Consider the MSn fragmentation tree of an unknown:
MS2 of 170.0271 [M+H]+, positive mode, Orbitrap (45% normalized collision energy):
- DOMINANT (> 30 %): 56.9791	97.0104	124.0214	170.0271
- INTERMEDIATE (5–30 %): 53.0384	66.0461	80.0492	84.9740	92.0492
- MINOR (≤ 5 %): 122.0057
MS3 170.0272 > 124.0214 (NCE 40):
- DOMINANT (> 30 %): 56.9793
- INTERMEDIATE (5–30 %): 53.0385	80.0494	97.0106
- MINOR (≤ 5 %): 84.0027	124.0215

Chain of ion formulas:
C7H8NO2S+ -(CH2O2)-> C6H6NS+
Formula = C7H7NO2S
Smiles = O=C(O)c1csc(C2CC2)n1
